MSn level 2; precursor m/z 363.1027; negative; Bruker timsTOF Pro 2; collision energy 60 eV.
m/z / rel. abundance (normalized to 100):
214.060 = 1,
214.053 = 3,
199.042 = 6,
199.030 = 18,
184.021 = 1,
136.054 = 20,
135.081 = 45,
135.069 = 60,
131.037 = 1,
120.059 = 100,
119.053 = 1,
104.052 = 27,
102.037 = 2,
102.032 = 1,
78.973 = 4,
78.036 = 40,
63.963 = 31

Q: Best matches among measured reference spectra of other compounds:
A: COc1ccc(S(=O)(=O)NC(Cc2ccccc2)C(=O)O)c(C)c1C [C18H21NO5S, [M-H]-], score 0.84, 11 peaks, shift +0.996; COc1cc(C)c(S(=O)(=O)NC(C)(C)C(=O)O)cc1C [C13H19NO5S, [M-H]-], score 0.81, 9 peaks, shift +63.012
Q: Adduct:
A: [M-H]-
Q: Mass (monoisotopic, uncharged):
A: 364.1093
Q: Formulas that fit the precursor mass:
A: C13H23ClF2O7 (-0.2 ppm), C17H20N2O5S (+1.9 ppm), C15H17ClF4N4 (+6.0 ppm), C14H22Cl2N4O3 (+8.5 ppm); 124 CHNOPSFCl formulas within 10 ppm
Q: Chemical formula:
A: C17H20N2O5S
Q: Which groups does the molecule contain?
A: carboxylic acid; methoxy; sulfonamide; benzene ring; pyridine
Q: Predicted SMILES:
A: S(=O)(=O)(NC(Cc1ccncc1)C(=O)O)c1cc(C)c(OC)cc1C
